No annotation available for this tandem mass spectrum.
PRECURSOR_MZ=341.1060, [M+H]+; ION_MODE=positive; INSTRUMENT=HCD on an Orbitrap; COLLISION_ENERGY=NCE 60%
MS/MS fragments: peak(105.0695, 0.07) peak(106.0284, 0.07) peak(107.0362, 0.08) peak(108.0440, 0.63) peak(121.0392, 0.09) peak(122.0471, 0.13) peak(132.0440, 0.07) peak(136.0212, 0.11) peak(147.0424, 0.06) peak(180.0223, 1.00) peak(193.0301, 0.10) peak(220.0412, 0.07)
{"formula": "C17H16N4O2S", "smiles": "c1(C)ccc(OCc2nn3c(-c4ccoc4C)nnc3s2)cc1C", "name": "6-[(3,4-dimethylphenoxy)methyl]-3-(2-methylfuran-3-yl)-[1,2,4]triazolo[3,4-b][1,3,4]thiadiazole"}
